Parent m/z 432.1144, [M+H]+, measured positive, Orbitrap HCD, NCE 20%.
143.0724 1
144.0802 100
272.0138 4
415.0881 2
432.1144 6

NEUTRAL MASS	431.1070
FORMULA	C21H22ClN3O3S
PRECURSOR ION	C21H23ClN3O3S+
FRAGMENTS	272.0138 C11H11ClNO3S+, 144.0802 C10H10N+
CLASS	Benzenoids > Benzene and substituted derivatives > Sulfanilides
SMILES	C1CCCS(=O)(=O)N1c1cc(C(=O)NCCc2c[nH]c3ccccc23)ccc1Cl
